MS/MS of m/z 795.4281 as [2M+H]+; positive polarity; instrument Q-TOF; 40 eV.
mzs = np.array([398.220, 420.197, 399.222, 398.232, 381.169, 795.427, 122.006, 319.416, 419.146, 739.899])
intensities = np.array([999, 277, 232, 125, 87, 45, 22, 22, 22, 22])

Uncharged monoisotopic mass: 397.2114. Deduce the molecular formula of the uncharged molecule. C21H27N5O3. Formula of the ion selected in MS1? C42H55N10O6+. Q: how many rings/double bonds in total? 11.
